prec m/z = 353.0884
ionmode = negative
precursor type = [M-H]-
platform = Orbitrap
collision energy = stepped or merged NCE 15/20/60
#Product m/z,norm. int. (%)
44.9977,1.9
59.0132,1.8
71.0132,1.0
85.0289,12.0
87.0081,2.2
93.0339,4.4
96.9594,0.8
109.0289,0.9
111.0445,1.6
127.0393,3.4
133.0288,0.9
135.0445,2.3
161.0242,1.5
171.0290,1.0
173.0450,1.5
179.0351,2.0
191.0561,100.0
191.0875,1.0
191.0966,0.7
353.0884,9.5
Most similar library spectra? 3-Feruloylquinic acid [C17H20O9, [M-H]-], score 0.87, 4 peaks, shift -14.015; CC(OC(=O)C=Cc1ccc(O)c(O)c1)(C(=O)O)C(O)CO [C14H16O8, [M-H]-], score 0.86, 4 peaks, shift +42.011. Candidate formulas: C12H15ClN8O3 (+0.3 ppm), C17H22O4S2 (-0.8 ppm), C16H18O9 (+1.7 ppm); 56 CHNOPSFCl formulas within 5 ppm. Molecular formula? C16H18O9. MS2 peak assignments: 191.0561 C7H11O6-, 93.0339 C6H5O-, 85.0289 C4H5O2-. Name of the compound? 1-Caffeoylquinic acid. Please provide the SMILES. O=C(O)C1(OC(=O)C=Cc2ccc(O)c(O)c2)CC(O)C(O)C(O)C1. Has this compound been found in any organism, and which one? Morus alba, Cynara cardunculus, Xanthium strumarium.
